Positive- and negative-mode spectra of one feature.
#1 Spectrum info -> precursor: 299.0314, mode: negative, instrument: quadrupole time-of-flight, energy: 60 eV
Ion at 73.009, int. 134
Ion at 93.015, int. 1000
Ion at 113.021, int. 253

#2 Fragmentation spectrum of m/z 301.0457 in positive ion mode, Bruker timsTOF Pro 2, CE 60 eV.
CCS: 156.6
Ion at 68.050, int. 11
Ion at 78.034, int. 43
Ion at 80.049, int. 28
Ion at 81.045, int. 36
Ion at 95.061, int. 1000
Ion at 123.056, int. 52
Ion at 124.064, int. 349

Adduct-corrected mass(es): 300.0387 from 299.0314 as [M-H]-; 300.0384 from 301.0457 as [M+H]+.
{"formula": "C12H10F2N2O3S", "fragments": "from the [M+H]+ precursor, 124.064 C6H8N2O+; 123.056 C6H7N2O+; 95.061 C5H7N2+; 81.045 C4H5N2+; 78.034 C5H4N+", "smiles": "Cc1ccc(NS(=O)(=O)c2c(F)cccc2F)c(O)n1"}
